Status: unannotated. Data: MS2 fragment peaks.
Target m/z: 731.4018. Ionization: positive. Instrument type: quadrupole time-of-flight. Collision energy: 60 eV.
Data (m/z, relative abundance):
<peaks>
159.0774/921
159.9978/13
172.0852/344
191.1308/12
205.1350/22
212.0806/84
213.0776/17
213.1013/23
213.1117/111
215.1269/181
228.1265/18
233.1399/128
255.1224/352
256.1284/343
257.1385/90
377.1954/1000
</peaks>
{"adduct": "[2M+Na]+", "neutral_mass": "354.2056", "precursor_ion": "C40H52N8NaO4+", "fragments": "377.1954 C20H26N4NaO2+, 255.1224 C12H16N4NaO+, 215.1269 C10H16N4Na+, 172.0852 C8H11N3Na+, 159.0774 C9H12NaO+", "formula": "C20H26N4O2", "rdbe": "10", "groups": "amide; benzene ring; pyrrolidine", "smiles": "c1ccc(C)c(OCC(=O)N2CCCC2c2ccc(N(C)C)nn2)c1C", "name": "1-{2-[6-(dimethylamino)pyridazin-3-yl]pyrrolidin-1-yl}-2-(2,6-dimethylphenoxy)ethan-1-one"}
